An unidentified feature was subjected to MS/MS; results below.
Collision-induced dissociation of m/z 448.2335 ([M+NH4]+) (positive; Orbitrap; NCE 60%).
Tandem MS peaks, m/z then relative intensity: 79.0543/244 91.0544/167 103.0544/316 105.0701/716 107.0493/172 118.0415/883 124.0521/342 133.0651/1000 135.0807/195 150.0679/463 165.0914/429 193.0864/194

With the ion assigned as [M+NH4]+, the free molecule has mass 448.2335 - 18.0338 = 430.1997.
Exam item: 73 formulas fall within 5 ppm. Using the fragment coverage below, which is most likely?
C17H30N6O5S -0.4 ppm, 100%
C24H30O7 +1.2 ppm, 100%
C21H31FO8 -1.4 ppm, 100%
C25H26N4O3 -1.9 ppm, 100%
Tie-break: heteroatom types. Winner C24H30O7 (+1.2 ppm, RDBE 10); runner-up C21H31FO8 needs more element kinds.
Diagnostic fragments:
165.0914 C10H13O2+, loss of C14H21NO5
150.0679 C9H10O2+, loss of C15H24NO5
133.0651 C9H9O+, loss of C15H25NO6
124.0521 C7H8O2+, loss of C17H26NO5
118.0415 C8H6O+, loss of C16H28NO6
105.0701 C8H9+, loss of C16H25NO7
103.0544 C8H7+, loss of C16H27NO7
It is Maceneolignan H, C24H30O7; SMILES string C=CCc1cc(OC)c(OC(C)C(OC(C)=O)c2ccc(OC)c(OC)c2)c(OC)c1.
Natural-product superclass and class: Shikimates and Phenylpropanoids > Lignans
